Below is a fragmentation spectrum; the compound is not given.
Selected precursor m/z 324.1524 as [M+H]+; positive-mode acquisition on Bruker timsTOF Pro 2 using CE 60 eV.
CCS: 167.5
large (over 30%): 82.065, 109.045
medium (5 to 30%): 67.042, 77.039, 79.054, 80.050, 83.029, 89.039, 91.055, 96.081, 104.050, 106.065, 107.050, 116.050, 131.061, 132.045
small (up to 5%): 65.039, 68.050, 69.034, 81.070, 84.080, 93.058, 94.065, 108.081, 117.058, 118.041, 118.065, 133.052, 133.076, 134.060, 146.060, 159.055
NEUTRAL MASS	323.1445
PRECURSOR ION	C16H20F2N3O2+
FRAGMENTS	109.045 C7H6F+, 82.065 C5H8N+, 77.039 C6H5+
DIAGNOSTIC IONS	91.055 = benzyl/tropylium; 77.039 = phenyl
FORMULA	C16H19F2N3O2
RDBE	8
GROUPS	secondary amine; benzene ring; pyrrolidine
NAME	rac-3-{[2-(difluoromethoxy)phenyl]methyl}-5-{[(3R,4R)-4-methylpyrrolidin-3-yl]methyl}-1,2,4-oxadiazole
SMILES	CC1CNCC1Cc1nc(Cc2ccccc2OC(F)F)no1
